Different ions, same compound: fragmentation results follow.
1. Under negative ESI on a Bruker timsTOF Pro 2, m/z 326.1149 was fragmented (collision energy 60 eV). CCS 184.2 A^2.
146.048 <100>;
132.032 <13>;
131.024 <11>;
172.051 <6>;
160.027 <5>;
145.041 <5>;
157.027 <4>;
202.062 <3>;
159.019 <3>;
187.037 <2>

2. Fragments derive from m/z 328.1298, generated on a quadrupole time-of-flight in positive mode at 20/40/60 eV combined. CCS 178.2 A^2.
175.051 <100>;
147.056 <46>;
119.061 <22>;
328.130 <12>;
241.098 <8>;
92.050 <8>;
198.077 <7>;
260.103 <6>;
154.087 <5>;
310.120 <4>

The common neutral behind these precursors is 327.1222 from 326.1149 as [M-H]-; 327.1225 from 328.1298 as [M+H]+.
FORMULA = C17H17N3O4
FRAGMENTS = from the [M+H]+ precursor, 260.103 C13H14N3O3+; 175.051 C9H7N2O2+; 147.056 C8H7N2O+; 119.061 C7H7N2+; 92.050 C6H6N+
SMILES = Cn1c(=O)[nH]c2ccc(C(=O)N3CCOC(c4ccco4)C3)cc21
